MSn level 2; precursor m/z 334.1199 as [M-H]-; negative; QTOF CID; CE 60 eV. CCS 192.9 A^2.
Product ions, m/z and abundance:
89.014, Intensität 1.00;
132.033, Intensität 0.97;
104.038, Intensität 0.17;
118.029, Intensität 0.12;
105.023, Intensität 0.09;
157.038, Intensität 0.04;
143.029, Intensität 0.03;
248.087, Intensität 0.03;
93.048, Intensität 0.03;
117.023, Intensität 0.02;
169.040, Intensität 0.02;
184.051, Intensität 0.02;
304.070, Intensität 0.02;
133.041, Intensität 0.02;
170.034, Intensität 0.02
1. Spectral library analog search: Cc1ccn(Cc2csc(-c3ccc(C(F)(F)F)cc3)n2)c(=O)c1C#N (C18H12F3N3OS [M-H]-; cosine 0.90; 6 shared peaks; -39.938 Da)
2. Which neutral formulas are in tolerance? C19H17N3O3 (+0.6 ppm), C9H15F2N9O3 (+1.7 ppm), C13H23Cl2N5O (-2.4 ppm), C14H18ClN7O (+3.1 ppm), C13H22ClN3O5 (+7.1 ppm); 61 CHNOPSFCl formulas within 10 ppm
3. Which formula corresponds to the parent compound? C19H17N3O3
4. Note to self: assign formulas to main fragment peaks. 132.033 C7H4N2O-; 118.029 C7H4NO-; 105.023 C6H3NO-; 104.038 C6H4N2-; 89.014 C5HN2-
5. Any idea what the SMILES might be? CCOc1ccc(-c2nc(Cn3ccc(C)c(C#N)c3=O)co2)cc1
